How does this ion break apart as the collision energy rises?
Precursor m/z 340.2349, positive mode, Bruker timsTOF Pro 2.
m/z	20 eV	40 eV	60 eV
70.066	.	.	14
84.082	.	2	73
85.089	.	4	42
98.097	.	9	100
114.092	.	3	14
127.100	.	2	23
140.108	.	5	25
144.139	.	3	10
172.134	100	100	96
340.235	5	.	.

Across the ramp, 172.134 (C9H18NO2+) is the base peak at the low end and 98.097 (C6H12N+) at the high end.
1. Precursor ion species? [M+H]+
2. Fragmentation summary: 172.134 C9H18NO2+, 140.108 C8H14NO+, 127.100 C5H11N4+, 114.092 C6H12NO+, 98.097 C6H12N+, 85.089 C5H11N+, 84.082 C5H10N+, 70.066 C4H8N+
3. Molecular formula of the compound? C16H29N5O3
4. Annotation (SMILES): COCC1CN(Cc2nnnn2CC2CCOCC2)CC(C)(C)O1
